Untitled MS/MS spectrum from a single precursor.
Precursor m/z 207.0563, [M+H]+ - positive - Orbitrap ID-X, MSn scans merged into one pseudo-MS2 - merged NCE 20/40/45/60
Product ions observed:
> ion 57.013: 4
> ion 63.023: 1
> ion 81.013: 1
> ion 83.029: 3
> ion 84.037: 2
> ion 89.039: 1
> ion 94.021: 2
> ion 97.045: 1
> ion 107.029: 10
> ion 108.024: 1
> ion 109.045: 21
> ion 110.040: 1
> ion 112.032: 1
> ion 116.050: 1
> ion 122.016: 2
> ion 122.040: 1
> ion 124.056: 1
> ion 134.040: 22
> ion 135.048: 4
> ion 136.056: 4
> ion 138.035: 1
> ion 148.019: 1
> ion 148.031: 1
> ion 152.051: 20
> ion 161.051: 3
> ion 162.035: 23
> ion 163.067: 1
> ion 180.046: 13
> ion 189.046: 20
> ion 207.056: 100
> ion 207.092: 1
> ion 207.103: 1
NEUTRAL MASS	206.0492
FRAGMENTS	189.046 C10H6FN2O+, 109.045 C7H6F+, 107.029 C7H4F+
NEUTRAL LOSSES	H2O (water) to 189.046
DIAGNOSTIC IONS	109.045 = fluorobenzyl
FORMULA	C10H7FN2O2
RDBE	8
SMILES	n1(-c2ccc(F)cc2C(=O)O)ccnc1
